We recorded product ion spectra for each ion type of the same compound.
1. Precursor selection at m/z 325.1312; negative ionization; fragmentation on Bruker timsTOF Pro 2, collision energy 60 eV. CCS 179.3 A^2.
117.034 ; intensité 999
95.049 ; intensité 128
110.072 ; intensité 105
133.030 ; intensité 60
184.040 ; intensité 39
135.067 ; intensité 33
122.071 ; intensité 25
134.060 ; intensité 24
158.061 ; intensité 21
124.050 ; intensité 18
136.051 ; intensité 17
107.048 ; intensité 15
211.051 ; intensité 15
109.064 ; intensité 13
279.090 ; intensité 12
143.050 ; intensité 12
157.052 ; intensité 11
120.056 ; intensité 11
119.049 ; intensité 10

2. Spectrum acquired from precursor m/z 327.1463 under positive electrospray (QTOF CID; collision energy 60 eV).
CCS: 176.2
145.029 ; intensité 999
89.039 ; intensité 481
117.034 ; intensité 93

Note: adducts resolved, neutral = 326.1385 from 325.1312 as [M-H]-, 326.1390 from 327.1463 as [M+H]+.
FORMULA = C17H18N4O3
FRAGMENTS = from the [M+H]+ precursor, 145.029 C9H5O2+, 117.034 C8H5O+, 89.039 C7H5+
SMILES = CCc1n[nH]c(C2CN(C(=O)c3coc4ccccc34)CCO2)n1
